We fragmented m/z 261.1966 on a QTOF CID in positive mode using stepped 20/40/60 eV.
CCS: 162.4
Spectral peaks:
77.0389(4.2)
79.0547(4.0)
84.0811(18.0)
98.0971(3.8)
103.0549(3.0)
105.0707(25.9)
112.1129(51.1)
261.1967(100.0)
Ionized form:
[M+H]+
Exact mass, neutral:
260.1889
Deduce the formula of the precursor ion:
C16H25N2O+
Annotation, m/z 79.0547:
C6H7+
Signature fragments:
77.0389 = phenyl
Candidate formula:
C16H24N2O
What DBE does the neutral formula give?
6
What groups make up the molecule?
amide; tertiary amine; benzene ring; pyrrolidine
Structure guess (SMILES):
CCN1CCCC1CNC(=O)Cc1ccccc1C
What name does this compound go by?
N-[(1-ethylpyrrolidin-2-yl)methyl]-2-(2-methylphenyl)acetamide
